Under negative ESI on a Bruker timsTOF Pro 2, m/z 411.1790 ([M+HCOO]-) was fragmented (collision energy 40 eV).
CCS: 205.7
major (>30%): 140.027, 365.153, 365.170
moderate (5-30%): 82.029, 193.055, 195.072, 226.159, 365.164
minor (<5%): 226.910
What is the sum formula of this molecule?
C18H27ClN4O2
Predicted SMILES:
CC(CNC(=O)NC1CCN(c2ccc(Cl)cc2)C1)N1CCOCC1
Structure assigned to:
3-[1-(4-chlorophenyl)pyrrolidin-3-yl]-1-[2-(morpholin-4-yl)propyl]urea
